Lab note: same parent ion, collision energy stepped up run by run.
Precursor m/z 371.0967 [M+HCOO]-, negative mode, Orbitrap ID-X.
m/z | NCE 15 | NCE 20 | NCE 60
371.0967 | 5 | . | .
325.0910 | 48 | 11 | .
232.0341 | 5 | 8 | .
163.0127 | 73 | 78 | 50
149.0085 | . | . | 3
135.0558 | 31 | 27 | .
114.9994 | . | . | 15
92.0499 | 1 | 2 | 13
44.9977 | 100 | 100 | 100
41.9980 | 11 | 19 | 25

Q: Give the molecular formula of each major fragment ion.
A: 325.0910 C14H12F3N4O2-, 163.0127 C5H2F3N2O-, 135.0558 C7H7N2O-, 92.0499 C6H6N-, 41.9980 CNO-
Q: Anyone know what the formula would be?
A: C14H13F3N4O2
Q: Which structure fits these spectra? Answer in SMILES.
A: O=C(NCCn1nc(C(F)(F)F)ccc1=O)Nc1ccccc1
